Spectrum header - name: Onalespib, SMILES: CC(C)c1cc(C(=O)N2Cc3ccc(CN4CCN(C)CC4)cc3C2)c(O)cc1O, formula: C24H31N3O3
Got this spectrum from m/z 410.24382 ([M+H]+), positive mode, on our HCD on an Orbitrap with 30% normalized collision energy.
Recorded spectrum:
232.18132 ... 1.00, 132.08060 ... 0.15, 179.07039 ... 0.14, 99.09141 ... 0.12, 310.14465 ... 0.11, 101.10711 ... 0.04, 410.24564 ... 0.03
